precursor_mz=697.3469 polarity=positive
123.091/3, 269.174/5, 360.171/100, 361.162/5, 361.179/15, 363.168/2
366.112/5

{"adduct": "[2M+Na]+", "neutral_mass": "337.1790", "formula": "C20H23N3O2", "groups": "amide, benzene ring, pyridine, piperidine", "smiles": "CC(NC(=O)C1CCCN(C(=O)c2ccccc2)C1)c1cccnc1", "instrument": "Bruker timsTOF Pro 2", "collision_energy": "60 eV", "ccs": "259.1"}
